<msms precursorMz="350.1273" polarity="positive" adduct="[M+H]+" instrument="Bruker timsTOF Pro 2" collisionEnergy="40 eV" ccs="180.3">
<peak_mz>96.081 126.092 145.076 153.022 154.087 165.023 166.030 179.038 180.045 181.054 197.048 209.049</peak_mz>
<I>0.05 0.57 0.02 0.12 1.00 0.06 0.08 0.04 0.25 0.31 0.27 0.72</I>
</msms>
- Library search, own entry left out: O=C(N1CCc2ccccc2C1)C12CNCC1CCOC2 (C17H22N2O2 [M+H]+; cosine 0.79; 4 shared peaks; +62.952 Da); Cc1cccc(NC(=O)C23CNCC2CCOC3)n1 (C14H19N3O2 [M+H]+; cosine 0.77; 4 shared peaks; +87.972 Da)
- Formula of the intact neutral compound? C17H20ClN3O3
- Ion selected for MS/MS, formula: C17H21ClN3O3+
- Which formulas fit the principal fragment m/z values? 209.049 C10H10ClN2O+; 154.087 C8H12NO2+; 126.092 C7H12NO+
- What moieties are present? carboxylic acid, alcohol, tertiary amine, benzene ring, pyrrolidine, imidazole, aryl chloride
- Write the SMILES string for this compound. O=C(O)C1C2CCC2CN1Cc1nc2cc(Cl)ccc2n1CCO
